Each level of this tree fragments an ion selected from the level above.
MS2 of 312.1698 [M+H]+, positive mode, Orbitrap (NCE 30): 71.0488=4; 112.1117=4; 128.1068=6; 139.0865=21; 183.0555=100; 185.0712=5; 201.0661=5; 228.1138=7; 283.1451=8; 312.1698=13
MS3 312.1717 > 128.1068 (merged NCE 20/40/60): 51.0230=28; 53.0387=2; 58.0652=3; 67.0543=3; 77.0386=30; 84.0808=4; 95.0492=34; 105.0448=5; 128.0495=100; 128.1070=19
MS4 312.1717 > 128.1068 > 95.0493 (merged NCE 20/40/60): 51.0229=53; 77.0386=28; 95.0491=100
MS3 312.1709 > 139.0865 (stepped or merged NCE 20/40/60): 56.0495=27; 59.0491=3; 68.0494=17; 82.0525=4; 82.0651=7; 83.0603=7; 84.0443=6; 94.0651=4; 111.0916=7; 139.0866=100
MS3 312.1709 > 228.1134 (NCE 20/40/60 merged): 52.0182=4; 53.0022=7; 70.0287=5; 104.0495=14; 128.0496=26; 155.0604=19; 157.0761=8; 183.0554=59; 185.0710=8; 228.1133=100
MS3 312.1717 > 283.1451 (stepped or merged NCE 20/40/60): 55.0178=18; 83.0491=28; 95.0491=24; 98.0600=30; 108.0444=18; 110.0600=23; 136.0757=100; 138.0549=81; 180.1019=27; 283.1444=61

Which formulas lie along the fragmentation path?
C18H22N3O2+ -(C11H8N2O)-> C7H14NO+ -(CH7N)-> C6H7O+
C18H22N3O2+ -(C5H8O)-> C13H14N3O+
C18H22N3O2+ -(CH3N)-> C17H19N2O2+
formula: C18H21N3O2
smiles: CCN(CC1CCCO1)C(=O)c1cnc(-c2ccccc2)nc1
